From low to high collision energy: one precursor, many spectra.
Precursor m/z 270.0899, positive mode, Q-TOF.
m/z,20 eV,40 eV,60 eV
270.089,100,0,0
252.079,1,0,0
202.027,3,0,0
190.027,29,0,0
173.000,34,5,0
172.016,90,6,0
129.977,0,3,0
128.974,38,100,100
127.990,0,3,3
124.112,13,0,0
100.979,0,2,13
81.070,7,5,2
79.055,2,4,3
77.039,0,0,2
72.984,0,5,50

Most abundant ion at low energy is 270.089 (C13H17ClNO3+); at high energy it is 128.974 (C5H2ClO2+).
ADDUCT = [M+H]+
FRAGMENTS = 190.027 C7H9ClNO3+; 173.000 C7H6ClO3+; 172.016 C7H7ClNO2+; 128.974 C5H2ClO2+; 124.112 C8H14N+; 100.979 C4H2ClO+; 72.984 C3H2Cl+
FORMULA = C13H16ClNO3
SMILES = O=C(c1ccc(Cl)o1)N1CCOC2CCCCC21
